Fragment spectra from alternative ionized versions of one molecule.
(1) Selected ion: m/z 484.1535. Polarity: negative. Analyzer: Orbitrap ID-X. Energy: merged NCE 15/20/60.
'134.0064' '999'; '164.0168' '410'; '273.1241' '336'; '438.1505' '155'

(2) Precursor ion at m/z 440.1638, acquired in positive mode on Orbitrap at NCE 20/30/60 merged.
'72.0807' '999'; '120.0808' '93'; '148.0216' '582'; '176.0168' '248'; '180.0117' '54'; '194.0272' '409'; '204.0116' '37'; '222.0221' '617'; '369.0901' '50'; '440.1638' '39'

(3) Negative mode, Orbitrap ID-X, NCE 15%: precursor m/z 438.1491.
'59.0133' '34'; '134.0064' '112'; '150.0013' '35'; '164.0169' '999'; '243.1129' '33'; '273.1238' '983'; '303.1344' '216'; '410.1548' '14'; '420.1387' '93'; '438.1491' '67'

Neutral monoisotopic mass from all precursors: 439.1553 from 484.1535 as [M+HCOO]-; 439.1565 from 440.1638 as [M+H]+; 439.1564 from 438.1491 as [M-H]-.
Formula: C23H25N3O4S
Fragments: from the [M+HCOO]- precursor, 273.1241 C15H17N2O3-; 164.0168 C8H6NOS-; 134.0064 C7H4NS-
Smiles: O=C(NC(Cc1ccccc1)C(=O)N1CCCC1)C(O)C(O)c1nc2ccccc2s1
